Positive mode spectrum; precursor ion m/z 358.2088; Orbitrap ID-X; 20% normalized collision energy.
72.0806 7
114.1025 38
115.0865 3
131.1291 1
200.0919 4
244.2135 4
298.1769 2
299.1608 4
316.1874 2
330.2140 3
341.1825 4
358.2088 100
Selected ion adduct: [M+H]+. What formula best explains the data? C15H27N5O5. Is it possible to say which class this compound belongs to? Organoheterocyclic compounds > Epoxides > Oxirane carboxylic acids and derivatives. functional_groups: carboxylic acid; amide; guanidine; epoxide. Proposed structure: CC(C)CC(NC(=O)C1OC1C(=O)O)C(=O)NCCCCN=C(N)N.
